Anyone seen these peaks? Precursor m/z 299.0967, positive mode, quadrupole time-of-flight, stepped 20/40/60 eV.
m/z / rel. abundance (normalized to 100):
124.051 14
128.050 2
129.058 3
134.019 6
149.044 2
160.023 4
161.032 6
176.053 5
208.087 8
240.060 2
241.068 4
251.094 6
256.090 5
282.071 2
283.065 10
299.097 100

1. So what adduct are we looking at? [M+H]+
2. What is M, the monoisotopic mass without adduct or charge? 298.0888
3. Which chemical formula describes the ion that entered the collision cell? C15H15N4OS+
4. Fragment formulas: 283.065 C14H11N4OS+, 251.094 C14H11N4O+, 134.019 C8H6S+
5. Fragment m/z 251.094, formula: C14H11N4O+
6. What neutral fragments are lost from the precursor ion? CH4S (methanethiol) to 251.094
7. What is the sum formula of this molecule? C15H14N4OS
8. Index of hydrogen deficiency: 11
9. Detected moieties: thioether, benzene ring, pyrazole, pyrimidine
10. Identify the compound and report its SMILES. c1cc(C=Cc2nc3c(cnn3C)c(=O)[nH]2)ccc1SC
